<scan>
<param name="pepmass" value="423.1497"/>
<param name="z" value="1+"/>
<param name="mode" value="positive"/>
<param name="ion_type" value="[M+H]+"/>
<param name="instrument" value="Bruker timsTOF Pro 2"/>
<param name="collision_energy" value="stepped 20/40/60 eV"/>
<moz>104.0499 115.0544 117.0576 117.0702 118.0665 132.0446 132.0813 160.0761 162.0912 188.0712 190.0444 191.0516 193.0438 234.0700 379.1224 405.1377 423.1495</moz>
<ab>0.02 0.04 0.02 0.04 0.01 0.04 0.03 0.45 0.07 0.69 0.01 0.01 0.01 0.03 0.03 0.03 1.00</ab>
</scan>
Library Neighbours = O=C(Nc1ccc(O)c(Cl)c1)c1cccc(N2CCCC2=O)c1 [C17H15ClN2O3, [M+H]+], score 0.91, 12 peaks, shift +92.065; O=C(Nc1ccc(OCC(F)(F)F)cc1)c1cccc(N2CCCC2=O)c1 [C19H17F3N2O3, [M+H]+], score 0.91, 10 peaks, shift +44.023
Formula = C22H22N4O3S
Rdbe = 14
Smiles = O=C(Nc1ccc2nc(N3CCOCC3)sc2c1)c1cccc(N2CCCC2=O)c1
